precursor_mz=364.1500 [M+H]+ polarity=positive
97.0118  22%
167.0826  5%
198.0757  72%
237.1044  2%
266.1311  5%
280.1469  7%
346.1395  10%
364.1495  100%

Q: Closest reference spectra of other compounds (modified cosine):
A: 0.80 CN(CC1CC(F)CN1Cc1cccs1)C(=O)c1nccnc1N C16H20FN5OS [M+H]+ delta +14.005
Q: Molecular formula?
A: C18H22FN3O2S
Q: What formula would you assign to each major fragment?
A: 346.1395 C18H21FN3OS+, 198.0757 C10H13FNS+, 167.0826 C8H11N2O2+
Q: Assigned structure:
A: Cc1ccc(C(=O)N(C)CC2CC(F)CN2Cc2cccs2)c(=O)[nH]1
Q: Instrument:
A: Bruker timsTOF Pro 2
Q: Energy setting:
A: 20 eV
Q: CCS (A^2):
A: 179.9
